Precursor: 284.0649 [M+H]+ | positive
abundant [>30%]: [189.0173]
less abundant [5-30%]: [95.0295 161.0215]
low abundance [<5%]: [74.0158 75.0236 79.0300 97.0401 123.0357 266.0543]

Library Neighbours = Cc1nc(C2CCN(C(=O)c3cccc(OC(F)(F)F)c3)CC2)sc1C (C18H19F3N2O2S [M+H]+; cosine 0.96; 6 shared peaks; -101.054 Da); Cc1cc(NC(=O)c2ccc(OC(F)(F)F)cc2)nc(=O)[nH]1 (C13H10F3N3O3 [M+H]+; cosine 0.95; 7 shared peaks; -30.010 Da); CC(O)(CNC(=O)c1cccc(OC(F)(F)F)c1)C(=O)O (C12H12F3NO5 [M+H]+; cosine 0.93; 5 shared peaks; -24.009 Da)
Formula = C12H8F3N3O2
Fragments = 189.0173 C8H4F3O2+, 161.0215 C7H4F3O+
Smiles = C(=O)(Nc1ncccn1)c1ccc(OC(F)(F)F)cc1
Name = N-(pyrimidin-2-yl)-4-(trifluoromethoxy)benzamide
Instrument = Bruker timsTOF Pro 2
Collision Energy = 40 eV
Ccs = 158.0
